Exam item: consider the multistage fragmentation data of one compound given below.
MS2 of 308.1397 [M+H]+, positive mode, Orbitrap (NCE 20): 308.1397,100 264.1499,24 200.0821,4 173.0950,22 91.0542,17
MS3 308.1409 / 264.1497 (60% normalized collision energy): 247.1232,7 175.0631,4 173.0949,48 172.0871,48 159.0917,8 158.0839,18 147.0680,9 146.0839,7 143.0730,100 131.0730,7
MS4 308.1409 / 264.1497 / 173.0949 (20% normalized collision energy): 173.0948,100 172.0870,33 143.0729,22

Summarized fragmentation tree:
C18H18N3O2+, minus CO2 gives C17H18N3+, minus C7H7 gives C10H11N3+
formula: C18H17N3O2
smiles: Cc1cc(NNC(=O)OCc2ccccc2)c2ccccc2n1
